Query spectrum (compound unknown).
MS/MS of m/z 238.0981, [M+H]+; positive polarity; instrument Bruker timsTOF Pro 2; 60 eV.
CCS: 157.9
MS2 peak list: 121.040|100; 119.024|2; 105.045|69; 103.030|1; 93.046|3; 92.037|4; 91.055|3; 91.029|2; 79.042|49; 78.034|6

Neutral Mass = 237.0902
Precursor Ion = C14H12N3O+
Formula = C14H11N3O
Groups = benzene ring, pyridine
Smiles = Cc1ccccc1-c1nc(-c2ccncc2)no1
